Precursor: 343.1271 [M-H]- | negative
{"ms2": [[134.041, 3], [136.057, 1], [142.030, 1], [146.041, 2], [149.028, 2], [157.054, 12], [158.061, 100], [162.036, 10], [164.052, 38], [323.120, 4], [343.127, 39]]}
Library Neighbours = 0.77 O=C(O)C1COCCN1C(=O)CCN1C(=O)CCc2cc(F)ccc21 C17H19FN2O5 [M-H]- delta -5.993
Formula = C19H18F2N2O2
Fragments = 164.052 C9H7FNO-; 158.061 C10H8NO-; 157.054 C10H7NO-
Groups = amide; lactam; benzene ring; aryl fluoride
Smiles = CC(NC(=O)CCc1ccc(F)cc1F)c1ccc2c(c1)CC(=O)N2
Instrument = Bruker timsTOF Pro 2
Collision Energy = 20/40/60 eV combined
Ccs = 184.3
